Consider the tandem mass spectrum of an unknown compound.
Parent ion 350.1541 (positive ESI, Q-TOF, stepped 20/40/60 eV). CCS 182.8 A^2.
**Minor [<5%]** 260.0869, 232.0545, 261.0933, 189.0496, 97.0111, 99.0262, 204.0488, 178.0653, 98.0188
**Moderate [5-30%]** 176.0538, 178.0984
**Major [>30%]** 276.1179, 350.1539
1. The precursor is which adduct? [M+H]+
2. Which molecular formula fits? C17H23N3O3S
3. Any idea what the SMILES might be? CCOC(=O)C(C)(C)c1csc(-c2c(CC)c(CC)n[nH]c2=O)n1
4. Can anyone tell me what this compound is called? ethyl 2-[2-(5,6-diethyl-3-oxo-2,3-dihydropyridazin-4-yl)-1,3-thiazol-4-yl]-2-methylpropanoate
